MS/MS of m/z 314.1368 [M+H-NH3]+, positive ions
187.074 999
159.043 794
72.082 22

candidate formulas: C16H21F3N2O2 (+1.7 ppm), C13H23ClN6O2 (-3.1 ppm), C12H28FN2O3PS (+5.6 ppm), C11H22N8O2S (-7.8 ppm); 45 CHNOPSFCl formulas within 10 ppm
formula: C16H21F3N2O2
fragments: 187.074 C10H10F3+
name: N-(2-carbamoyl-2,2-dimethylethyl)-2-methyl-2-[3-(trifluoromethyl)phenyl]propanamide
smiles: CC(C)(CNC(=O)C(C)(C)c1cccc(C(F)(F)F)c1)C(N)=O
instrument: Bruker timsTOF Pro 2
collision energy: 40 eV
ccs: 170.1
